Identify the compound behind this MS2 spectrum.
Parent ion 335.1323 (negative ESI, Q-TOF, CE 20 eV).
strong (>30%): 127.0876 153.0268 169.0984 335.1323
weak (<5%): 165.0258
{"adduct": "[M-H]-", "neutral_mass": "336.1398", "precursor_ion": "C16H17F2N4O2-", "fragments": "169.0984 C8H13N2O2-; 153.0268 C7H3F2N2-; 127.0876 C6H11N2O-", "formula": "C16H18F2N4O2", "groups": "amide; aniline nitrogen; nitrile; benzene ring; piperazine; aryl fluoride", "name": "4-{[3-(4-acetylpiperazin-1-yl)-3-oxopropyl]amino}-3,5-difluorobenzonitrile", "smiles": "CC(=O)N1CCN(C(=O)CCNc2c(F)cc(C#N)cc2F)CC1"}
